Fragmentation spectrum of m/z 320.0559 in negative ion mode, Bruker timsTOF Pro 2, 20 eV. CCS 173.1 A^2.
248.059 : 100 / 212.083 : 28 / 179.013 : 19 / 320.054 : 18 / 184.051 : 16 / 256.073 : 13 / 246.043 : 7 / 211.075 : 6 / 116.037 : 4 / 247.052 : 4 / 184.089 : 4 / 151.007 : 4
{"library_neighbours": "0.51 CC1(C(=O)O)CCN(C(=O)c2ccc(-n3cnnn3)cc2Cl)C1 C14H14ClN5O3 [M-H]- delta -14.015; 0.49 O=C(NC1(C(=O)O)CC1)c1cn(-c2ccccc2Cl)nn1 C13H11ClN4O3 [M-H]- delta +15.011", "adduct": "[M-H]-", "formula": "C13H12ClN5O3", "fragments": "179.013 C7H4ClN4-; 116.037 C4H6NO3-", "smiles": "O=C(O)C1CCCN1C(=O)c1ccc(-n2cnnn2)cc1Cl"}
